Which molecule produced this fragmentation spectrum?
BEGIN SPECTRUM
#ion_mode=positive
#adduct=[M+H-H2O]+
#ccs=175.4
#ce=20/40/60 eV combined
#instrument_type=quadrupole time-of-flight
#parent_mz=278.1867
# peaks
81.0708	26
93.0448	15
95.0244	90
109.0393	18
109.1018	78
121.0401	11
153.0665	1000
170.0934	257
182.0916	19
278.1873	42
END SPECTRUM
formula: C15H25N3O3
smiles: n1(CCOC)ccc(C(=O)NCC2(O)CCCCCC2)n1
